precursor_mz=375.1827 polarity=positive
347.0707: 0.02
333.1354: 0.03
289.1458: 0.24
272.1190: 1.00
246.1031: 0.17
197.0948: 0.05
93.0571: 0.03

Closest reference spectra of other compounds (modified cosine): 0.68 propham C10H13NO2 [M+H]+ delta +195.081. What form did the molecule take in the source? [M+H]+. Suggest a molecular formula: C22H22N4O2. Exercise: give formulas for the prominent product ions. 333.1354 C19H17N4O2+, 289.1458 C18H17N4+, 272.1190 C18H14N3+, 246.1031 C16H12N3+. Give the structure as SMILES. CC(C)OC(=O)NC1Cc2c(n(Cc3ccccn3)c3ccc(C#N)cc23)C1. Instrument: Orbitrap ID-X. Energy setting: 30% (normalized).
